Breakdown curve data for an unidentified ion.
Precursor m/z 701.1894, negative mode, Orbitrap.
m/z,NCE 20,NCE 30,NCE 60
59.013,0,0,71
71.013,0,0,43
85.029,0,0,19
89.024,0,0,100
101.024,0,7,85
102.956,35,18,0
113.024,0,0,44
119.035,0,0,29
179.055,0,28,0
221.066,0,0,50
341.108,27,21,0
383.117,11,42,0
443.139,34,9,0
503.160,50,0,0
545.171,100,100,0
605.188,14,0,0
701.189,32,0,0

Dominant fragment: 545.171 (C20H33O17-) at low energy, 89.024 (C3H5O3-) at high energy.
What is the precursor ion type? [M+Cl]-. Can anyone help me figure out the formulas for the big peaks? 545.171 C20H33O17-, 503.160 C18H31O16-, 443.139 C16H27O14-, 383.117 C14H23O12-, 341.108 C12H21O11-, 221.066 C8H13O7-, 179.055 C6H11O6-, 119.035 C4H7O4-. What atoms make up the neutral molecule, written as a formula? C24H42O21. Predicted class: Organic oxygen compounds > Organooxygen compounds > Carbohydrates and carbohydrate conjugates. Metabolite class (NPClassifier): Carbohydrates / Saccharides. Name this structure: Isomaltotetraose. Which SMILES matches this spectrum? OCC1OC(OCC2OC(OCC3OC(OCC4OC(O)C(O)C(O)C4O)C(O)C(O)C3O)C(O)C(O)C2O)C(O)C(O)C1O.
